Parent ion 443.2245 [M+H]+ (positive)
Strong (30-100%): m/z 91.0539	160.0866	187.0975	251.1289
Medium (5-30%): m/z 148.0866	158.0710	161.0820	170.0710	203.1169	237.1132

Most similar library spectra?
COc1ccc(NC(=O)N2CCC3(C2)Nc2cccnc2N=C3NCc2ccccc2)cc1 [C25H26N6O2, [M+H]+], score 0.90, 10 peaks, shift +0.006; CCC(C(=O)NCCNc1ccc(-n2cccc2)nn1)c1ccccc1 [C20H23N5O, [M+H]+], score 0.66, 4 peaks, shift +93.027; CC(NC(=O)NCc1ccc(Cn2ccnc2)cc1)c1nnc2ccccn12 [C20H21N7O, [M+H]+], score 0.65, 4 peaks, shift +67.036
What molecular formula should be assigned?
C27H27FN4O
Hallmark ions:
91.0539 = benzyl/tropylium
Suggested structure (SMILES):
O=C(CCc1cn(Cc2ccccc2F)c2ccccc12)N1CCN(c2ccccn2)CC1
Library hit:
3-{1-[(2-FLUOROPHENYL)METHYL]-1H-INDOL-3-YL}-1-[4-(PYRIDIN-2-YL)PIPERAZIN-1-YL]PROPAN-1-ONE
Instrument:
Orbitrap ID-X
Energy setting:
60% (normalized)
